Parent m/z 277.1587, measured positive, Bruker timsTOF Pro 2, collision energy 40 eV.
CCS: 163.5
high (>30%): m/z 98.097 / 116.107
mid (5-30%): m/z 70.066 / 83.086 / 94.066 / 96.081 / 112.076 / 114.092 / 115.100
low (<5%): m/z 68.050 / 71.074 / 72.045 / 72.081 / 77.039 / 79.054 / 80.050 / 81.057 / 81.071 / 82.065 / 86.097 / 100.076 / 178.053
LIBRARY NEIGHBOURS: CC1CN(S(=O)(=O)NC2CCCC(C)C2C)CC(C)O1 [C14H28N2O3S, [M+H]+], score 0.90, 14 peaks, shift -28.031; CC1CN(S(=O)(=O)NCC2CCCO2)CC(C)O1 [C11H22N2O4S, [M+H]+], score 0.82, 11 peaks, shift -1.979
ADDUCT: [M+H]+
NEUTRAL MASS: 276.1508
FORMULA: C12H24N2O3S
GROUPS: sulfonamide, morpholine
SMILES: CC1CN(S(=O)(=O)NC2CCCCC2)CC(C)O1
